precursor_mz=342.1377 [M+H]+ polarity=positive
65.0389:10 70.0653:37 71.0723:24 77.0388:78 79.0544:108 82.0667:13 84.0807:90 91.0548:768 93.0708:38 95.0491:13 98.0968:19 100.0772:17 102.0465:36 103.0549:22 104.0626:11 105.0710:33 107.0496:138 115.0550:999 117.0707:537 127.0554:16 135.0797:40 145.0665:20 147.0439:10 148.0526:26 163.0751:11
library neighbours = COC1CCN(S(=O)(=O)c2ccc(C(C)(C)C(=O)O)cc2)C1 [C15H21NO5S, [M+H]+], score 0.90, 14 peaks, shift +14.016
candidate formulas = C14H17F2N5O3 (+1.4 ppm), C16H23NO5S (+2.1 ppm), C12H23NO10 (-5.2 ppm), C14H26ClFNO3P (-5.5 ppm); 53 CHNOPSFCl formulas within 10 ppm
formula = C16H23NO5S
rdbe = 6
smiles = CC1OCCN(S(=O)(=O)c2ccc(C(C)(C)C(=O)O)cc2)C1C
instrument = Bruker timsTOF Pro 2
collision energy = 60 eV
ccs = 177.4
